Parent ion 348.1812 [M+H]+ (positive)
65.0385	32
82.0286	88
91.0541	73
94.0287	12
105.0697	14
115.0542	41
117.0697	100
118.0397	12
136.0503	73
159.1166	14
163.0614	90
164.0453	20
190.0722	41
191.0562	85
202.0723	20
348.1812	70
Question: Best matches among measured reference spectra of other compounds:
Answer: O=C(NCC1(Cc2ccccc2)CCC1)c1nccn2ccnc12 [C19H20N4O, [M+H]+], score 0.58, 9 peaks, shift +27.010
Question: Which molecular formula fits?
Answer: C20H21N5O
Question: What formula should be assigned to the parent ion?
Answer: C20H22N5O+
Question: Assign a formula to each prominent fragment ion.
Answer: 190.0722 C8H8N5O+, 117.0697 C9H9+, 115.0542 C9H7+, 91.0541 C7H7+, 82.0286 C4H4NO+
Question: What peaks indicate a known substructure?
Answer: 91.0541 = benzyl/tropylium
Question: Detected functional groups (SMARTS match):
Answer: amide, benzene ring, pyridine, piperidine
Question: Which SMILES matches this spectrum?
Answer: CC1CCC(c2ccccc2)N(C(=O)c2cccc(-n3cncn3)n2)C1
Question: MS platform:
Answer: Orbitrap ID-X, MSn scans merged into one pseudo-MS2
Question: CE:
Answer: NCE 20/30/40/60 merged
